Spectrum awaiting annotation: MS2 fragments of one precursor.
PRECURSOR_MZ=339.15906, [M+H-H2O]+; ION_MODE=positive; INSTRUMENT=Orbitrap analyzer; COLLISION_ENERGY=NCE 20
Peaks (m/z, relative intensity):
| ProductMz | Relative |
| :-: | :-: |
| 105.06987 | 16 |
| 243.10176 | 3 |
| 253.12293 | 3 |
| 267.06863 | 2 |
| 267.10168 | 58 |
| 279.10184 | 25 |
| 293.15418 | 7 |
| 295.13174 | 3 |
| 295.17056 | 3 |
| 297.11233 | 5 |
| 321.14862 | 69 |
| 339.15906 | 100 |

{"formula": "C21H24O5", "smiles": "COc1cc(CCc2ccccc2)c(C(=O)O)c2c1CC(C(C)(C)O)O2"}
